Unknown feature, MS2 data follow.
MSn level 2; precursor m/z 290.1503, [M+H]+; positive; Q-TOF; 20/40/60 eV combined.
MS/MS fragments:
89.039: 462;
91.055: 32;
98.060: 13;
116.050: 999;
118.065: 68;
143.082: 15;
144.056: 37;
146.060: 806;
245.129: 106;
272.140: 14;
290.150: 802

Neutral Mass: 289.1426
Formula: C15H19N3O3
Smiles: N#Cc1ccc(OC)c(CN2CCCC(O)(C(N)=O)C2)c1
